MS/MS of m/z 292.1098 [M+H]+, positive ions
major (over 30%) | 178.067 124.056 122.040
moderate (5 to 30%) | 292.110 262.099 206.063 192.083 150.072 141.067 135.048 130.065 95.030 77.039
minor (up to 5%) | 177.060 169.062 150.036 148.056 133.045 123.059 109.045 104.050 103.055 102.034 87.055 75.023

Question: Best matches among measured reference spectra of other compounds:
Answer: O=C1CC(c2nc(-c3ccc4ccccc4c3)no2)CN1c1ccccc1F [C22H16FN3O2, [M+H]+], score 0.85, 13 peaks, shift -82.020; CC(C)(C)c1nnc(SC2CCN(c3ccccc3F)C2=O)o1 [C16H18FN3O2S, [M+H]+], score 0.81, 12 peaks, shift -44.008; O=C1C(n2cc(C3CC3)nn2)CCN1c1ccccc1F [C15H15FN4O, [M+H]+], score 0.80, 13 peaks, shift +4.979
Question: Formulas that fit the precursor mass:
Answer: C9H17F4N3OS (-1.1 ppm), C14H14FN3O3 (+2.1 ppm), C12H19FNO4P (-3.6 ppm), C13H19ClFNO3 (-4.2 ppm); 36 CHNOPSFCl formulas within 10 ppm
Question: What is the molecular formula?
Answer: C14H14FN3O3
Question: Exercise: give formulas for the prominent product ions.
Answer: 262.099 C13H13FN3O2+, 178.067 C10H9FNO+, 150.072 C9H9FN+, 135.048 C8H6FN+, 124.056 C7H7FN+, 122.040 C7H5FN+, 95.030 C6H4F+, 77.039 C6H5+
Question: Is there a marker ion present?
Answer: 109.045 = fluorobenzyl; 77.039 = phenyl
Question: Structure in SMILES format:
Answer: COCc1noc(C2CC(=O)N(c3ccccc3F)C2)n1
Question: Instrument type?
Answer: Bruker timsTOF Pro 2
Question: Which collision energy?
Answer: stepped 20/40/60 eV
Question: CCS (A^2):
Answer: 164.1
